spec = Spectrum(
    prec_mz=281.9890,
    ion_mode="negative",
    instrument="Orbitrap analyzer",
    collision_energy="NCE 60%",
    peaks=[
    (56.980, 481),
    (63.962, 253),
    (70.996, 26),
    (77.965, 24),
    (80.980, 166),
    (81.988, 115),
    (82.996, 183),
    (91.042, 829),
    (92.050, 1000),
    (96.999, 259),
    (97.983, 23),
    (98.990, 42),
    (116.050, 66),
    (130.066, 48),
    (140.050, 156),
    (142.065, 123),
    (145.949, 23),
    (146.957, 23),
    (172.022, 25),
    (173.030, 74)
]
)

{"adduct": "[M-H]-", "formula": "C11H9NO4S2", "smiles": "O=C(O)c1cc(S(=O)(=O)Nc2ccccc2)cs1", "name": "4-(anilinosulfonyl)-2-thiophenecarboxylic acid"}
